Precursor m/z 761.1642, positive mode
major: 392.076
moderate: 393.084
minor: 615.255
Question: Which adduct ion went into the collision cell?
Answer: [2M+Na]+
Question: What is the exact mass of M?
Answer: 369.0880
Question: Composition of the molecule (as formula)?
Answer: C19H16ClN3O3
Question: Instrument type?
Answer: Bruker timsTOF Pro 2
Question: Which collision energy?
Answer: 40 eV
Question: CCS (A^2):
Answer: 270.6
